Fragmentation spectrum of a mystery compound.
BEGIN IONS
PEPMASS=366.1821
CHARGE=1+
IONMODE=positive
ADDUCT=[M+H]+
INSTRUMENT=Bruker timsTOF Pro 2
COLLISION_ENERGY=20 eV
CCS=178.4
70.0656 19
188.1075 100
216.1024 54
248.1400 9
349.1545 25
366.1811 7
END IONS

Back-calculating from [M+H]+, 366.1821 - 1.0073 yields a neutral mass of 365.1748 Da.
A 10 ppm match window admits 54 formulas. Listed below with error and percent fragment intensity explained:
C14H23N9OS +0.5 ppm, 100%
C21H23N3O3 +2.4 ppm, 100%
C21H23F4N -5.0 ppm, 100%
In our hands C21H23N3O3 and C21H23F4N covered the product ions equally; we went with C21H23N3O3 (+2.4 ppm, RDBE 12).
Observed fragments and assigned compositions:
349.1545 C21H21N2O3+, loss of ammonia (H3N)
248.1400 C13H18N3O2+, loss of C8H6O
216.1024 C13H14NO2+, loss of C8H10N2O
188.1075 C12H14NO+, loss of C9H10N2O2
70.0656 C4H8N+, loss of C17H16N2O3; pyrrolinium (proline/pyrrolidine immonium)
This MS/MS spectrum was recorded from NC(=O)c1ccc(CNC(=O)C2CCCN2C(=O)Cc2ccccc2)cc1, which has the formula C21H23N3O3.
